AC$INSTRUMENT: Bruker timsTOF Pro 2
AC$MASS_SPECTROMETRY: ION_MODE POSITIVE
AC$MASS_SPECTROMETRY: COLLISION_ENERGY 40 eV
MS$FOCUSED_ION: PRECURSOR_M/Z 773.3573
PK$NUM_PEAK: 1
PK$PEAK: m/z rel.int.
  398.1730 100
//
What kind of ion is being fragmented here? [2M+Na]+. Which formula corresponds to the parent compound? C24H25NO3. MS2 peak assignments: 398.1730 C24H25NNaO3+.
